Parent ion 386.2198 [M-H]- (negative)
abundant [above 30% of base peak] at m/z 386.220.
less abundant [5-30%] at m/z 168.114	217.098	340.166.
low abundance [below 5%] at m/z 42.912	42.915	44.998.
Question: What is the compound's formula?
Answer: C20H29N5O3
Question: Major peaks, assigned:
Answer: 340.166 C19H22N3O3-, 217.098 C12H13N2O2-, 168.114 C8H14N3O-
Question: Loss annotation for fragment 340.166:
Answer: CH6N2
Question: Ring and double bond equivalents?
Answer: 9
Question: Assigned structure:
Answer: CC(C)(C)NC(=O)c1cccc(NC(=O)N2CCC(N3CCNC3=O)CC2)c1
Question: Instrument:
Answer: Orbitrap ID-X
Question: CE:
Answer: 20% (normalized)
